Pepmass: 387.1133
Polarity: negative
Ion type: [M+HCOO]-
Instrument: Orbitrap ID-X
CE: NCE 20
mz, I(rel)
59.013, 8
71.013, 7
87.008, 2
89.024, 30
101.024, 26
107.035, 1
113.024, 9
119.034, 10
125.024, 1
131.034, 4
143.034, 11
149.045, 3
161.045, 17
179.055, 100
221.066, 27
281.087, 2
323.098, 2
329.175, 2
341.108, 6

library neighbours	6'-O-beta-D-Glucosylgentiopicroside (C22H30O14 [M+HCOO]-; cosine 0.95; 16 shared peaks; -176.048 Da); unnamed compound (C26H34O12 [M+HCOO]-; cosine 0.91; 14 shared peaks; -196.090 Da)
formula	C12H22O11
fragments	221.066 C8H13O7-, 179.055 C6H11O6-, 89.024 C3H5O3-
rdbe	2
smiles	OCC1OC(OCC2OC(O)C(O)C(O)C2O)C(O)C(O)C1O
name	melibiose
reported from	Escherichia coli, Homo sapiens, Gentiana lutea, Acanthophyllum gypsophiloides, among others
